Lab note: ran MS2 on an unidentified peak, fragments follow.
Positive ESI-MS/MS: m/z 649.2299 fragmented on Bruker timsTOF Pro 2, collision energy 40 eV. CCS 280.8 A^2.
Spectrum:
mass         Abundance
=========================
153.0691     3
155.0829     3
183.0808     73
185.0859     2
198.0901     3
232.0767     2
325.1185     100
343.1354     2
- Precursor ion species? [2M+H]+
- Identify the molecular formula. C18H16N2O4
- SMILES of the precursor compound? Cn1oc(C(=O)NCc2ccc(Oc3ccccc3)cc2)cc1=O
- What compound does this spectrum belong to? 2-methyl-3-oxo-N-[(4-phenoxyphenyl)methyl]-2,3-dihydro-1,2-oxazole-5-carboxamide
